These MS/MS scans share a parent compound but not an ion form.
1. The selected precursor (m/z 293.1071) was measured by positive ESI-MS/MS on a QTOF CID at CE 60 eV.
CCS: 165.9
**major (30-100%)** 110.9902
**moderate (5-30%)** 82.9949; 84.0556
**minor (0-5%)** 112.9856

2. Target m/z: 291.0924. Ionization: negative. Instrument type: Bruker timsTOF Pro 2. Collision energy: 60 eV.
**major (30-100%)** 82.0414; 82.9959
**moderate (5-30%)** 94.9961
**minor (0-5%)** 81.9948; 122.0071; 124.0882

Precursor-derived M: 292.0998 from 293.1071 as [M+H]+, 292.0997 from 291.0924 as [M-H]-.
- Top-ranked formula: C13H16N4O2S
- Main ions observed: from the [M-H]- precursor, 94.9961 C5H3S-; 82.9959 C4H3S-; 82.0414 C3H4N3-
- What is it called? N-[1-(propan-2-yl)-1H-pyrazol-5-yl]-2-[(thiophen-2-yl)formamido]acetamide
- Resolved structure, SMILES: CC(C)n1nccc1NC(=O)CNC(=O)c1cccs1
